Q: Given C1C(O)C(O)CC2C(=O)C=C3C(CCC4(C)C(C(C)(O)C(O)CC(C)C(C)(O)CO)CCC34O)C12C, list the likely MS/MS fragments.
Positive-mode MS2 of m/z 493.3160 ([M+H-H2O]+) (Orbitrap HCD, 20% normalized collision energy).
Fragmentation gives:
- dominant: 301.1804 457.2957
- intermediate: 83.0855 129.0909 155.1059 173.1177 299.1651 303.1964 329.2115 399.2553 421.2748 439.2862 475.3084
